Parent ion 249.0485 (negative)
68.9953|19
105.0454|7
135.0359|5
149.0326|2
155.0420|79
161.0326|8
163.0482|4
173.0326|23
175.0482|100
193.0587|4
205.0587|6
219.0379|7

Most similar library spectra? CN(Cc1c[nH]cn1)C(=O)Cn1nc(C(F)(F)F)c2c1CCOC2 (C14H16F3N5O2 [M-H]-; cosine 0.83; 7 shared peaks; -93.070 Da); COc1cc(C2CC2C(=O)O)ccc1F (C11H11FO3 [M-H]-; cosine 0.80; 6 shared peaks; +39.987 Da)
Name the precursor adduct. [M-H]-
Formula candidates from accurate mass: C6H14Cl2F2N4 (-2.3 ppm), C9H9F3N2O3 (-3.0 ppm), C17H11Cl (+3.4 ppm), C9H12ClF5 (+4.0 ppm), C7H9ClF2N6 (+5.0 ppm); 11 CHNOPSFCl formulas within 5 ppm
Write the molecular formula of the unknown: C9H9F3N2O3
Best-matching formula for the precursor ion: C9H8F3N2O3-
Label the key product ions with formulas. 175.0482 C7H6F3N2-; 173.0326 C7H4F3N2-; 161.0326 C6H4F3N2-; 155.0420 C7H5F2N2-; 68.9953 CF3-
Annotated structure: O=C(O)Cn1nc(C(F)(F)F)c2c1CCOC2
Which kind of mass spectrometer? Orbitrap ID-X
Energy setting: NCE 30%
